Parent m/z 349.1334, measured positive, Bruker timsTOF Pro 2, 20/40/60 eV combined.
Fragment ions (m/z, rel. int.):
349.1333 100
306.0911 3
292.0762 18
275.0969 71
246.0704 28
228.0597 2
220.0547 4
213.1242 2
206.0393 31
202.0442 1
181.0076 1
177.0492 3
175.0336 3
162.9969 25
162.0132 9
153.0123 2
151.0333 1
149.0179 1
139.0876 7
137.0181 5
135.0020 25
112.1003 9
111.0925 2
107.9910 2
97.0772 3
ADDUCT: [M+H]+
NEUTRAL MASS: 348.1256
PRECURSOR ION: C16H21N4O3S+
FRAGMENTS: 275.0969 C13H15N4OS+; 246.0704 C12H12N3OS+; 206.0393 C9H8N3OS+
NEUTRAL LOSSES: C3H6O2 (C3H6O2 (methyl acetate or propionic acid)) to 275.0969
FORMULA: C16H20N4O3S
RDBE: 9
GROUPS: ester; amide; methoxy; tertiary amine; pyridine; piperazine; thiazole
SMILES: COC(=O)CCN1CCN(C(=O)c2nc3cccnc3s2)CC1C
